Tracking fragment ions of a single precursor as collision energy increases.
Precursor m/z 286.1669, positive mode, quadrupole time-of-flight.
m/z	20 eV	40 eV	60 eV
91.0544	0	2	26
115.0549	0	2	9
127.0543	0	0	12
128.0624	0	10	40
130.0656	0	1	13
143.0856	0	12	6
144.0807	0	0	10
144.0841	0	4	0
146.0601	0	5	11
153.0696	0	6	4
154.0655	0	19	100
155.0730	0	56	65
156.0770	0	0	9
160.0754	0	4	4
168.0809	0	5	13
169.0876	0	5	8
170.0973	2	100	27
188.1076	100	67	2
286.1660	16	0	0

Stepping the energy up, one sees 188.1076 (C12H14NO+) lose its lead to 154.0655 (C11H8N+).
- What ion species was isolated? [M+H]+
- State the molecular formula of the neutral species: C15H19N5O
- SMILES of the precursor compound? Cc1ccc(N2CCCC2)c(C(=O)NCc2nnc[nH]2)c1
